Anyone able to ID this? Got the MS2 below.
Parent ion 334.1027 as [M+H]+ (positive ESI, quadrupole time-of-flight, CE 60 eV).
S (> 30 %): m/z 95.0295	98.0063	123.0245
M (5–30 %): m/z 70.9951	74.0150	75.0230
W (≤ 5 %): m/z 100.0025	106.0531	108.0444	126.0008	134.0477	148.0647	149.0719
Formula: C16H16FN3O2S
Groups: amide, benzene ring, piperazine, thiazole, aryl fluoride
Smiles: O=C(Cc1cscn1)N1CCN(C(=O)c2ccc(F)cc2)CC1
Name: 1-[4-(4-fluorobenzoyl)piperazin-1-yl]-2-(1,3-thiazol-4-yl)ethan-1-one
